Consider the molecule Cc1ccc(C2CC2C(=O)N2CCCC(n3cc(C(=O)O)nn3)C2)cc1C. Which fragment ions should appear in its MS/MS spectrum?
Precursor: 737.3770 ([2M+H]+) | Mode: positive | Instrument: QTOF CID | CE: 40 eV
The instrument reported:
256.169,100 173.096,73 84.081,66 325.204,63 369.193,47 197.106,15 151.086,11 223.122,7 145.104,5 153.118,5 297.193,4
Collision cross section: 271.7
